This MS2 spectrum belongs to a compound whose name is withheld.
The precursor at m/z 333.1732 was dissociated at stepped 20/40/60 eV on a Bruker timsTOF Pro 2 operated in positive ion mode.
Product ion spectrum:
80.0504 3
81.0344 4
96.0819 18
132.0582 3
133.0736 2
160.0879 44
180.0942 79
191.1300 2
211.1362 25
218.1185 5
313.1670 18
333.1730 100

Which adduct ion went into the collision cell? [M+H]+
Which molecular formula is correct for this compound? C17H21FN4O2
Putative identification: N-{[(2S,4S)-4-fluoro-1-(pyridazin-3-yl)pyrrolidin-2-yl]methyl}-3-(furan-2-yl)-N-methylpropanamide
Candidate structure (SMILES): CN(CC1CC(F)CN1c1cccnn1)C(=O)CCc1ccco1
